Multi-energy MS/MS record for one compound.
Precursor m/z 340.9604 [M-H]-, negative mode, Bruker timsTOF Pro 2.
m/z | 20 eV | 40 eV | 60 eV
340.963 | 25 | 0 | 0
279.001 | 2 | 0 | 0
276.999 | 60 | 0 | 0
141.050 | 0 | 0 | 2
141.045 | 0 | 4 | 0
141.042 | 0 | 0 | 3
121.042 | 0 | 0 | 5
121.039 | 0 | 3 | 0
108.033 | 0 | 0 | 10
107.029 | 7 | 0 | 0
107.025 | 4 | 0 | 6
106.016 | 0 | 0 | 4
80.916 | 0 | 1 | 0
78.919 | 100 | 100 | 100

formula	C12H11BrN2O3S
smiles	COc1ccnc(NS(=O)(=O)c2ccccc2Br)c1
